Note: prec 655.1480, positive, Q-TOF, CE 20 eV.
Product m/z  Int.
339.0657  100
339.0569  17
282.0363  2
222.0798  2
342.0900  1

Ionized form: [2M+Na]+. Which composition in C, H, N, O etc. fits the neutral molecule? C12H11F3N4O3.
